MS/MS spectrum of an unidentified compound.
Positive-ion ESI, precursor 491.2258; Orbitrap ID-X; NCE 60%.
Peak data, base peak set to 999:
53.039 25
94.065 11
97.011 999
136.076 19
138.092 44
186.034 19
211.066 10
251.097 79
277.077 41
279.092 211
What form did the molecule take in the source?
[M+H]+
Which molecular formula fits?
C23H34N6O2S2
Structure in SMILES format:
CCCCN(CCNC(=O)C1CCCN(c2nnc(N3CCCC3=O)s2)C1)Cc1cccs1
